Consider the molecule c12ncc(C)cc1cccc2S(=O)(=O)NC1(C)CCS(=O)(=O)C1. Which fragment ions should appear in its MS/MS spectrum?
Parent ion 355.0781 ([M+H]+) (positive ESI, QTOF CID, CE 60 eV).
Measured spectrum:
89.039, 3; 115.054, 100; 130.066, 2; 140.050, 6; 141.057, 5; 142.065, 71; 188.040, 3
